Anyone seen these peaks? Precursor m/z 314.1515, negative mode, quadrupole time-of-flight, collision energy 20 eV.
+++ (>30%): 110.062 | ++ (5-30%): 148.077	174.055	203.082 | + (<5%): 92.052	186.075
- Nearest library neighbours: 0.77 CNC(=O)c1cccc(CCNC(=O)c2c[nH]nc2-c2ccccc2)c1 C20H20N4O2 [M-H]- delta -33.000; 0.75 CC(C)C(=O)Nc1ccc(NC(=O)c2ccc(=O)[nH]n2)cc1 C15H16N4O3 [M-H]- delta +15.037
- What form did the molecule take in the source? [M-H]-
- Candidate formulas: C17H21N3O3 (+1.5 ppm), C14H22FN3O4 (-2.1 ppm), C15H20F3N3O (+9.3 ppm); 34 CHNOPSFCl formulas within 10 ppm
- State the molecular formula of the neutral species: C17H21N3O3
- Can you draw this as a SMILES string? CNC(=O)c1cccc(CCNC(=O)N(C)Cc2ccco2)c1
- Compound: 3-[2-({[(furan-2-yl)methyl](methyl)carbamoyl}amino)ethyl]-N-methylbenzamide
